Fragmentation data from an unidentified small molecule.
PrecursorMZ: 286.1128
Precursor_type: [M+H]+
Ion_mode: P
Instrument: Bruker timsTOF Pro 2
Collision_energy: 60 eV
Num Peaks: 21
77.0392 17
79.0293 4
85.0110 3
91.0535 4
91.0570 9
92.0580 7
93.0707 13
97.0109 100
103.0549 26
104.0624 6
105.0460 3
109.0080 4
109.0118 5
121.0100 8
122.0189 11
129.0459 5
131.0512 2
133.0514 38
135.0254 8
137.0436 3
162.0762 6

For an [M+H]+ ion, the uncharged species has mass 286.1128 - 1.0073 = 285.1055 Da.
With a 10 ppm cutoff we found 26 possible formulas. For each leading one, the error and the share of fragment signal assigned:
C11H16FN5OS -1.5 ppm, 98%
C14H15N5S +2.5 ppm, 98%
C11H13F2N5O2 +6.3 ppm, 95%
Coverage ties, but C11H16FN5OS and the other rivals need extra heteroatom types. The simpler C14H15N5S is right (+2.5 ppm; RDBE 10).
The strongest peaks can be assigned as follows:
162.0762 C7H8N5+, loss of C7H8S
135.0254 C8H7S+, loss of C6H9N5
133.0514 C6H5N4+, loss of C8H11NS
122.0189 C7H6S+, loss of C7H10N5
121.0100 C7H5S+, loss of C7H11N5
109.0118 C6H5S+, loss of C8H11N5
97.0109 C5H5S+, loss of C9H11N5
Correct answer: Cn1ncc2c(N3CCCC3c3ccsc3)ncnc21 with formula C14H15N5S
